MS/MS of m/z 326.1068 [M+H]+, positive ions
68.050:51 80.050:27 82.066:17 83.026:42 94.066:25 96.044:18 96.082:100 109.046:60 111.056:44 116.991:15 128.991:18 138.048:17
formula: C15H17ClFN3O2
fragments: 109.046 C7H6F+; 96.082 C6H10N+; 96.044 C5H6NO+; 80.050 C5H6N+; 68.050 C4H6N+
smiles: Cc1noc(C2CCN(CCOc3ccc(F)cc3Cl)C2)n1
instrument: Bruker timsTOF Pro 2
collision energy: 60 eV
ccs: 173.9
